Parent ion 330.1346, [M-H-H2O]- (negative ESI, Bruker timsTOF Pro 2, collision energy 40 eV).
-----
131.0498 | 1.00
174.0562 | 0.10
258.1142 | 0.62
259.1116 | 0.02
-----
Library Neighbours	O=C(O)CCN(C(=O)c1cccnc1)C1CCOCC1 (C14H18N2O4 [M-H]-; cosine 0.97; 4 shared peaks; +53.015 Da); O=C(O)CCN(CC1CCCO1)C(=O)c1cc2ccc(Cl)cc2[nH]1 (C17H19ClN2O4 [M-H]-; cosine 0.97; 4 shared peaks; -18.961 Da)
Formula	C19H19N5O2
Precursor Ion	C19H16N5O-
Fragments	131.0498 C9H7O-
Smiles	O=C1CCc2cc(NC(=O)c3cn[nH]c3)ccc2N1CC1(CC#N)CC1
